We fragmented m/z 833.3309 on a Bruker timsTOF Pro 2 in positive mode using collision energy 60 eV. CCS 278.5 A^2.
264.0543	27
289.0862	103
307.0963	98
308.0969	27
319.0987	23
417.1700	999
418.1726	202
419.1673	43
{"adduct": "[2M+H]+", "formula": "C21H25ClN4O3", "precursor_ion": "C42H51Cl2N8O6+", "smiles": "O=C(c1nc(C2CC2)n(-c2ccccc2Cl)n1)N1CCOCC2(CCOCC2)C1", "name": "11-[1-(2-chlorophenyl)-5-cyclopropyl-1H-1,2,4-triazole-3-carbonyl]-3,8-dioxa-11-azaspiro[5.6]dodecane"}
